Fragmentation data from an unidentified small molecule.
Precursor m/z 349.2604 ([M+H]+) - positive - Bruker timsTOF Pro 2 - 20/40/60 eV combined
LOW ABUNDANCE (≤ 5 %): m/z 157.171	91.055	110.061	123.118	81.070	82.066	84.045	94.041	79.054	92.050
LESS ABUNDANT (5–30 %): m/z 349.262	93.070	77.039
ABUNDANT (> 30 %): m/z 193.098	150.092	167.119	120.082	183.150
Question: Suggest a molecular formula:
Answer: C19H32N4O2
Question: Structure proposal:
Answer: COc1c(C)cnc(CNC(=O)NC2CC(C)(C)NC(C)(C)C2)c1C
